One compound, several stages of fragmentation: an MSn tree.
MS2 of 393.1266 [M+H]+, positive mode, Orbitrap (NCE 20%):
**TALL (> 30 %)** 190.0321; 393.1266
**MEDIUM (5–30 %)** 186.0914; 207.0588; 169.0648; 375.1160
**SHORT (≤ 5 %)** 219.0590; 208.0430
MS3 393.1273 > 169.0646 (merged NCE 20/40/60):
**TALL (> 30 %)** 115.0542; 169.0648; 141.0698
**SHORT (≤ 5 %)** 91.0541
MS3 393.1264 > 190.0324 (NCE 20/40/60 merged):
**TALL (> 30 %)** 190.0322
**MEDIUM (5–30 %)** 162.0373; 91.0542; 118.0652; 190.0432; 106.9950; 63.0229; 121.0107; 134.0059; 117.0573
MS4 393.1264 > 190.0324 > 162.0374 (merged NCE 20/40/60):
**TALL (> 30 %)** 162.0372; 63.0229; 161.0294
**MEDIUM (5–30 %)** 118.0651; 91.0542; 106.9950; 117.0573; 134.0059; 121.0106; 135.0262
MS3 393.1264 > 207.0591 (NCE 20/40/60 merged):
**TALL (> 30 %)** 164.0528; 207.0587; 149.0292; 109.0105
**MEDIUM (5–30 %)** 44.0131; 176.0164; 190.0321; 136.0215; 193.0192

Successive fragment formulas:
C22H21N2O3S+ -(C10H12N2O2S)-> C12H9O+
C22H21N2O3S+ -(C12H13NO2)-> C10H8NOS+ -(CO)-> C9H8NS+
C22H21N2O3S+ -(C12H10O2)-> C10H11N2OS+
{"formula": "C22H20N2O3S", "smiles": "c1(C(=O)N2CCC3(CC2)OC(=O)c2ccccc23)ccc2nc(CC)sc2c1"}
